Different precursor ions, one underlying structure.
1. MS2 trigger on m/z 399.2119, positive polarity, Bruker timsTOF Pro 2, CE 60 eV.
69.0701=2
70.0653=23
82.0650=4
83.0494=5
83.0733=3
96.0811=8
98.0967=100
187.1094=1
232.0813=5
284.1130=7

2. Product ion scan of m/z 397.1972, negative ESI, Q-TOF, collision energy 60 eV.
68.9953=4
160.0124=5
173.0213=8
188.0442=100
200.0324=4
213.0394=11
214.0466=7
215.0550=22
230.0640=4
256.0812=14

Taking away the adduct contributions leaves 398.2046 from 399.2119 as [M+H]+; 398.2045 from 397.1972 as [M-H]-.
1. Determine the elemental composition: C18H25F3N6O
2. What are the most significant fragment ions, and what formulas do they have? from the [M+H]+ precursor, 284.1130 C12H13F3N5+; 98.0967 C6H12N+; 96.0811 C6H10N+; 83.0494 C5H7O+; 70.0653 C4H8N+
3. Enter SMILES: Cc1c(NC2CCN(CC3CCOC3)CC2)nn2c(C(F)(F)F)nnc2c1C
